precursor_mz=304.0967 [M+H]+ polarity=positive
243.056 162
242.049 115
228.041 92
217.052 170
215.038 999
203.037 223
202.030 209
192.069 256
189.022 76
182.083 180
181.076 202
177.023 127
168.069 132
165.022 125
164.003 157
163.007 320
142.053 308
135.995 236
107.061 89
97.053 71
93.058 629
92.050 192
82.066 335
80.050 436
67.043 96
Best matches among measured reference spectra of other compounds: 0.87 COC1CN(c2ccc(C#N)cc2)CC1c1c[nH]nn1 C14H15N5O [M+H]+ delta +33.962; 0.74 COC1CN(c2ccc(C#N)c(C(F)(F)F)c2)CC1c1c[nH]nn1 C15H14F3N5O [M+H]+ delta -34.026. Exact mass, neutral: 303.0887. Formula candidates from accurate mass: C7H13F4N7S (+1.6 ppm), C14H14ClN5O (+2.4 ppm), C10H20Cl2FN3O2 (-7.4 ppm); 53 CHNOPSFCl formulas within 10 ppm. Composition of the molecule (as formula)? C14H14ClN5O. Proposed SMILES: COC1CN(c2ccc(C#N)c(Cl)c2)CC1c1c[nH]nn1. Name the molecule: 2-chloro-4-[(3S,4S)-3-methoxy-4-(1H-1,2,3-triazol-4-yl)pyrrolidin-1-yl]benzonitrile. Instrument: Bruker timsTOF Pro 2. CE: 40 eV. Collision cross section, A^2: 172.8.
